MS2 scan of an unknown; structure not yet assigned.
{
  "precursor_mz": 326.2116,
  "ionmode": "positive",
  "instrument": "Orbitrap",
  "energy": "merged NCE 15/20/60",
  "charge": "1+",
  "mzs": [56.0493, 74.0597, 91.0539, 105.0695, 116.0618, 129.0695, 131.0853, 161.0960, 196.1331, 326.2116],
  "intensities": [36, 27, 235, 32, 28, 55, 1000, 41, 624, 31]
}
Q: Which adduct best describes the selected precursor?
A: [M+H]+
Q: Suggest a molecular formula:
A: C21H27NO2
Q: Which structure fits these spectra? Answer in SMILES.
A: CCc1ccccc1OCC(O)CNC1CCCc2ccccc21
